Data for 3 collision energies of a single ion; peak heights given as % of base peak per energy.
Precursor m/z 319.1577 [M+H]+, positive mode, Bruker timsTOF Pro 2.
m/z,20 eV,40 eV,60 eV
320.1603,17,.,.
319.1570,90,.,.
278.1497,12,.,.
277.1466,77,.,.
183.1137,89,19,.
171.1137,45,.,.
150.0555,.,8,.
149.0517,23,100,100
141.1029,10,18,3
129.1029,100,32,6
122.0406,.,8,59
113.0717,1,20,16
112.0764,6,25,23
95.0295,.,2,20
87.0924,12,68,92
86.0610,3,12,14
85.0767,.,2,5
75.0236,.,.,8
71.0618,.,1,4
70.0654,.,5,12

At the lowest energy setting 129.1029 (C6H13N2O+) is the base peak; at the highest, 149.0517 (C8H6FN2+) is.
1. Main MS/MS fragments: 277.1466 C14H18FN4O+; 183.1137 C9H15N2O2+; 171.1137 C8H15N2O2+; 149.0517 C8H6FN2+; 141.1029 C7H13N2O+; 129.1029 C6H13N2O+; 122.0406 C7H5FN+; 113.0717 C5H9N2O+
2. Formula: C16H19FN4O2
3. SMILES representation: C(#N)c1cc(F)ccc1NCCC(=O)N1CCN(C(C)=O)CC1
